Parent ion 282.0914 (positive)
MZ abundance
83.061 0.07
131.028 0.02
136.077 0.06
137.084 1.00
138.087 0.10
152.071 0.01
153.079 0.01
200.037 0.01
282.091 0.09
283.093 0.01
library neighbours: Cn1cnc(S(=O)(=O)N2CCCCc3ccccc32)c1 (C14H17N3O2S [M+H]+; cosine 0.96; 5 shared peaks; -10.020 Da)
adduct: [M+H]+
neutral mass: 281.0834
candidate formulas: C20H11NO (+0.2 ppm), C12H15N3O3S (+2.5 ppm), C9H14ClF2N5O (-4.9 ppm), C9H13F2N3O5 (+6.4 ppm); 32 CHNOPSFCl formulas within 10 ppm
formula: C12H15N3O3S
smiles: Cc1ccc(NS(=O)(=O)c2cn(C)cn2)c(C)c1O
instrument: Bruker timsTOF Pro 2
collision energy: 20 eV
ccs: 163.4
